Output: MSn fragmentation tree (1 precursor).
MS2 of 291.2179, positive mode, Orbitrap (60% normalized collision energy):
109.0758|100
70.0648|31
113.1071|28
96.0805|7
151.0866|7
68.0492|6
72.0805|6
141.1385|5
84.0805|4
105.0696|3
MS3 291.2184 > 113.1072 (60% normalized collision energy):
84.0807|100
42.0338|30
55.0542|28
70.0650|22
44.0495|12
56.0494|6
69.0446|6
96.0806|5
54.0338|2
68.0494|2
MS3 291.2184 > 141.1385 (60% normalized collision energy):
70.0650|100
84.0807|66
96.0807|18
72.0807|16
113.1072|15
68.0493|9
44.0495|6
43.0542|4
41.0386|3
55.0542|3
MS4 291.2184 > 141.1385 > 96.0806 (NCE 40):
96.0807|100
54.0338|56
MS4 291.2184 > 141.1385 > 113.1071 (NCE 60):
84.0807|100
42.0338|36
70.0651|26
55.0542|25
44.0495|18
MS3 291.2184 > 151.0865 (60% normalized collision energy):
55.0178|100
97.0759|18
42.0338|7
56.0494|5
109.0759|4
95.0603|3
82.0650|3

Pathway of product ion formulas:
C16H27N4O+ -(C10H14N2O)-> C6H13N2+
C16H27N4O+ -(C8H10N2O)-> C8H17N2+ -(C2H7N)-> C6H10N+
C16H27N4O+ -(C8H10N2O)-> C8H17N2+ -(C2H4)-> C6H13N2+
C16H27N4O+ -(C8H16N2)-> C8H11N2O+
Fragmented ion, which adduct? [M+H]+. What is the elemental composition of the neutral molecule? C16H26N4O. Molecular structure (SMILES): Cc1n[nH]c(C)c1CCC(=O)N1CCC(N2CCCC2)C1.
